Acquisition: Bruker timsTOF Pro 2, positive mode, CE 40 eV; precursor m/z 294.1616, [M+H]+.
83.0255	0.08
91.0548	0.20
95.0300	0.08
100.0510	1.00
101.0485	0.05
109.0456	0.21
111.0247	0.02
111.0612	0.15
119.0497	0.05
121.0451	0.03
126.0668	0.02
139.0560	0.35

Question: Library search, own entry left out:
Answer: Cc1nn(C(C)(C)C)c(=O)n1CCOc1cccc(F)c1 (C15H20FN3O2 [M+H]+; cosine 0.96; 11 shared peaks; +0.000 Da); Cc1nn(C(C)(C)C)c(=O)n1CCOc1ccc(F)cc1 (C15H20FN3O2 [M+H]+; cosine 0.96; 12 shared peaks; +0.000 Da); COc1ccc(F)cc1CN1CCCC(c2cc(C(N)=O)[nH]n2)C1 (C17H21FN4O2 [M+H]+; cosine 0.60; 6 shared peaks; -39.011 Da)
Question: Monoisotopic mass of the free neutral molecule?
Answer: 293.1540
Question: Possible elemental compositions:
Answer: C8H20FN9S (-1.1 ppm), C15H20FN3O2 (+1.3 ppm), C14H25ClFNO2 (-5.0 ppm); 14 CHNOPSFCl formulas within 10 ppm
Question: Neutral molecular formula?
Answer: C15H20FN3O2
Question: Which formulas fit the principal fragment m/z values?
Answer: 139.0560 C8H8FO+, 121.0451 C8H6F+, 111.0612 C7H8F+, 109.0456 C7H6F+, 100.0510 C3H6N3O+, 95.0300 C6H4F+
Question: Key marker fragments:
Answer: 109.0456 = fluorobenzyl
Question: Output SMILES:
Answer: Cc1nn(C(C)(C)C)c(=O)n1CCOc1ccccc1F
Question: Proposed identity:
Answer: 1-tert-butyl-4-[2-(2-fluorophenoxy)ethyl]-3-methyl-4,5-dihydro-1H-1,2,4-triazol-5-one
